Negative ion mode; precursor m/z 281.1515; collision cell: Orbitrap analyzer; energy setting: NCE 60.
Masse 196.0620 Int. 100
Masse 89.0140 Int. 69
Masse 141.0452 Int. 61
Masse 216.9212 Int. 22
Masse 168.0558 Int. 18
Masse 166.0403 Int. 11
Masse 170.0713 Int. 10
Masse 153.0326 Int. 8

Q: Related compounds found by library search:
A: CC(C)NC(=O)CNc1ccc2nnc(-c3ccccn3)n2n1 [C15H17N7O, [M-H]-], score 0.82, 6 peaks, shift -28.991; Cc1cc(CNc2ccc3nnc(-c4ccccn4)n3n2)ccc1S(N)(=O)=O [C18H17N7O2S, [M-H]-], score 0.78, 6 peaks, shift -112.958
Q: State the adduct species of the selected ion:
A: [M-H]-
Q: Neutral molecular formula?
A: C15H18N6
Q: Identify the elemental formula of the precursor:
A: C15H17N6-
Q: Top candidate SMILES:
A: CCC(CC)Nc1ccc2nnc(-c3ccccn3)n2n1
